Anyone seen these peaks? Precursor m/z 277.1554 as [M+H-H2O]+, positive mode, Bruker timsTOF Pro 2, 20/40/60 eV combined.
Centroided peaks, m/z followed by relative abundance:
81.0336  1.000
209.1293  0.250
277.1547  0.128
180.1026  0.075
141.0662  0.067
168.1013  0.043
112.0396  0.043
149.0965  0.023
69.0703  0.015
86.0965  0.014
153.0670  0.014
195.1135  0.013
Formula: C15H22N2O4
Smiles: CCC(C)(O)CNC(=O)C1CC(=O)N(Cc2ccco2)C1
